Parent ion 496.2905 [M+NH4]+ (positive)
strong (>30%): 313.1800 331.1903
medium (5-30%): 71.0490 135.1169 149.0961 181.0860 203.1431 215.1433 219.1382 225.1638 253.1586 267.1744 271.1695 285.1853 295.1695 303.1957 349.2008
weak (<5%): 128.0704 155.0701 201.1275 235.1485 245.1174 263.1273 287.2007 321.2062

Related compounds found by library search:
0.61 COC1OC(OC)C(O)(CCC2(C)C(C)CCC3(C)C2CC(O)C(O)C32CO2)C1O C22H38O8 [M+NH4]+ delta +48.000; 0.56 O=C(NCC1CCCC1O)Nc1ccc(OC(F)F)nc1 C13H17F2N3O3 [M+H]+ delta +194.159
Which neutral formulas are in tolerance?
C26H38O8 (0.0 ppm), C17H38ClF3N8S (-2.9 ppm), C19H35FN6O7 (+3.2 ppm); 76 CHNOPSFCl formulas within 5 ppm
Give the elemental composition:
C26H38O8
Formula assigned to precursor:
C26H42NO8+
Chemical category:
Naphthopyrans
Which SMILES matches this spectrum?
O1CC12CCCC1C3(C)CCC4(COC(=O)C4)OC3(C)C(OC(=O)C(C)C)C(OC(C)=O)C12C
Which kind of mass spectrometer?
Orbitrap ID-X
Collision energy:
30% (normalized)
